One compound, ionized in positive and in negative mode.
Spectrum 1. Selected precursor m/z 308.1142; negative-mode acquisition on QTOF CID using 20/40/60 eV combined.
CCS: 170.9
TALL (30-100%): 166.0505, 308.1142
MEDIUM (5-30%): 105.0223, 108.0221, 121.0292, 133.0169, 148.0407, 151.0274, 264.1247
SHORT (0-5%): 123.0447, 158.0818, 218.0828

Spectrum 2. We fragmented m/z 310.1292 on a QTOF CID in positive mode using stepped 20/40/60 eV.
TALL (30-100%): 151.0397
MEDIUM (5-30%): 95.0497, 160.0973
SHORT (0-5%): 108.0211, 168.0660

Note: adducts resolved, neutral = 309.1215 from 308.1142 as [M-H]-, 309.1219 from 310.1292 as [M+H]+.
Best-fit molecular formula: C15H19NO6. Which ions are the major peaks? from the [M-H]- precursor, 166.0505 C8H8NO3-, 151.0274 C7H5NO3-, 148.0407 C8H6NO2-, 133.0169 C7H3NO2-, 105.0223 C6H3NO-. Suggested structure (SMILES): COc1ccc(C(=O)NC2(CC(=O)O)CCOCC2)c(O)c1.
